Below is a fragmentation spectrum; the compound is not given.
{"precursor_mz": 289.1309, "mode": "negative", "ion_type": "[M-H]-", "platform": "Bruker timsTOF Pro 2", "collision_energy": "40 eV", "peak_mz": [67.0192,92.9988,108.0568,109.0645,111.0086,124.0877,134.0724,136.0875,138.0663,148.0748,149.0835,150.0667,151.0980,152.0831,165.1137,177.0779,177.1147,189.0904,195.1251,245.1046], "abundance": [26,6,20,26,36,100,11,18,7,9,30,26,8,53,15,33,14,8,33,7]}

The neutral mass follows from [M-H]- as 289.1309 + 1.0073 = 290.1382 Da.
Mass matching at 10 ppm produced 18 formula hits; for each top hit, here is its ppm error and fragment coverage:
C14H18N4O3 +1.0 ppm, 100%
C8H19N8O2P +4.5 ppm, 100%
C12H23N2O4P -4.7 ppm, 98%
Fragment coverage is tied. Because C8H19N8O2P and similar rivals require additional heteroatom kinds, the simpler C14H18N4O3 is chosen (+1.0 ppm; RDBE 8).
Reading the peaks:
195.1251 C9H15N4O-, loss of C5H2O2
177.0779 C8H9N4O-, loss of C6H8O2
152.0831 C7H10N3O-, loss of C7H7NO2
149.0835 C7H9N4-, loss of C7H8O3
124.0877 C6H10N3-, loss of C8H7NO3
Observed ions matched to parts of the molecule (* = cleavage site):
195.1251 *N1CCOC(c2nc(C(C)C)n[nH]2)C1
124.0877 *C(*)c1nc(C(C)C)n[nH]1
The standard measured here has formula C14H18N4O3 and structure c1(C(C)C)n[nH]c(C2CN(C(=O)c3ccco3)CCO2)n1.
